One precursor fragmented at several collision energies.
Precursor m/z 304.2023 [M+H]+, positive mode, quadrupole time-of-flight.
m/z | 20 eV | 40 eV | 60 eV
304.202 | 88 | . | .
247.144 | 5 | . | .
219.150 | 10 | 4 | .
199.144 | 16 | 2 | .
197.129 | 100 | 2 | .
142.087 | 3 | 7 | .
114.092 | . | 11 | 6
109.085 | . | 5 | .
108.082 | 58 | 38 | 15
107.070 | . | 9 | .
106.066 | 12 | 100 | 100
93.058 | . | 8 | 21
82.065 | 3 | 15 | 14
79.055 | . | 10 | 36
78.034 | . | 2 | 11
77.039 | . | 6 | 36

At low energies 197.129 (C10H17N2O2+) dominates the spectrum; 106.066 (C7H8N+) does so at high energies.
Main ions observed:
199.144 C10H19N2O2+, 197.129 C10H17N2O2+, 114.092 C6H12NO+, 108.082 C7H10N+, 106.066 C7H8N+, 93.058 C6H7N+, 82.065 C5H8N+, 79.055 C6H7+
Which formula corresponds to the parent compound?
C17H25N3O2
Top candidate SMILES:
Cc1ncccc1CN1CCC(C(O)C(=O)NC2CC2)CC1
